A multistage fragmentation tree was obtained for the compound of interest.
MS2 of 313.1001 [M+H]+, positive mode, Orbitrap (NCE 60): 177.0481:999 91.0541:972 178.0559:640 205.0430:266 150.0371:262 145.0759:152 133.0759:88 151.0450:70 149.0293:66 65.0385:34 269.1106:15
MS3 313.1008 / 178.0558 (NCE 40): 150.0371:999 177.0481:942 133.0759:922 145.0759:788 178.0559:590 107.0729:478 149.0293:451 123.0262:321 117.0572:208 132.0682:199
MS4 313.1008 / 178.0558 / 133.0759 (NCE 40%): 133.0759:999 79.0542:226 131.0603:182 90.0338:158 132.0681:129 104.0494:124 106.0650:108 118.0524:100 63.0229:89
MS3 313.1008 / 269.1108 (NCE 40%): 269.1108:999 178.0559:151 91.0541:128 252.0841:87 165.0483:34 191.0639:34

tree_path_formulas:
C17H17N2O2S+, minus C8H7O2 gives C9H10N2S+, minus CHS gives C8H9N2+
C17H17N2O2S+, minus CO2 gives C16H17N2S+
- Anyone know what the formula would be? C17H16N2O2S
- Name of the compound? benzyl 3-amino-4,6-dimethylthieno[2,3-b]pyridine-2-carboxylate
- Tentative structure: Cc1cc(C)c2c(N)c(C(=O)OCc3ccccc3)sc2n1
